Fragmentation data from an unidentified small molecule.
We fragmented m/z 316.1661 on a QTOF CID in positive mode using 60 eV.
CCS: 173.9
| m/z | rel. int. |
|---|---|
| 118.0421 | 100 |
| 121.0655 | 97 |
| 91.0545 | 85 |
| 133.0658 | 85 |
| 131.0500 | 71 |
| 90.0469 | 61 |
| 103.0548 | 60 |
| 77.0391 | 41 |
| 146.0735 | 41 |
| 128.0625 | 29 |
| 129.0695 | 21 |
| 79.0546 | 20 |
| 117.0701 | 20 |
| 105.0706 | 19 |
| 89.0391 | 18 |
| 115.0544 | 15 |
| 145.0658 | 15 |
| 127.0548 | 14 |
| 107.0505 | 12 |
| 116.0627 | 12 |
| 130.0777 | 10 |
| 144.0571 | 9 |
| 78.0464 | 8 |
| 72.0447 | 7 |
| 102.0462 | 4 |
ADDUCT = [M+H]+
FORMULA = C17H21N3O3
SMILES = COc1cccc(C2(NC(=O)Nc3c(C)noc3C)CCC2)c1
